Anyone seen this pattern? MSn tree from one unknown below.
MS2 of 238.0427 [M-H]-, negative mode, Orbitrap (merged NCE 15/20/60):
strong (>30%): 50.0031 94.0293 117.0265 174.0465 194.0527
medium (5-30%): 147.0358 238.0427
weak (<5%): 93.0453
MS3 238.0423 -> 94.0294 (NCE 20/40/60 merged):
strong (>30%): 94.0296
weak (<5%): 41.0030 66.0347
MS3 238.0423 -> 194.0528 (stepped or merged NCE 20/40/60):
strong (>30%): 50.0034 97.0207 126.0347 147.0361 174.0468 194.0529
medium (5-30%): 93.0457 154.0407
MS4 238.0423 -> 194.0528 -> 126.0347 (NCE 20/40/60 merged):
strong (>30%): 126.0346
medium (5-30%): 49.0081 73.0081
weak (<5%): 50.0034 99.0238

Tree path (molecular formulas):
C10H6F2N3O2- -(CO2)-> C9H6F2N3-
FORMULA	C10H7F2N3O2
SMILES	O=C(O)c1cnn(-c2ccncc2)c1C(F)F
NAME	5-(difluoromethyl)-1-(pyridin-4-yl)-1H-pyrazole-4-carboxylic acid
